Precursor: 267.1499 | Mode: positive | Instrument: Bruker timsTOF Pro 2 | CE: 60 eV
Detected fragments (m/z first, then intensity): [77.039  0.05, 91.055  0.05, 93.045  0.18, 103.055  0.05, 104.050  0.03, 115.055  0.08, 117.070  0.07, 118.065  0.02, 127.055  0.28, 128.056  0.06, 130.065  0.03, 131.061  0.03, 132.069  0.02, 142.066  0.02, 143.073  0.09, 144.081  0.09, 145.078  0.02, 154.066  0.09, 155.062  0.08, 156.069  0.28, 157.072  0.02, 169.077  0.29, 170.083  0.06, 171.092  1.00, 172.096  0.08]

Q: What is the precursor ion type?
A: [M+H]+
Q: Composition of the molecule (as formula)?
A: C17H18N2O
Q: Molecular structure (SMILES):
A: CC1CC(C(=O)Nc2ccncc2-c2ccccc2)C1
Q: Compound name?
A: 3-methyl-N-(3-phenylpyridin-4-yl)cyclobutane-1-carboxamide
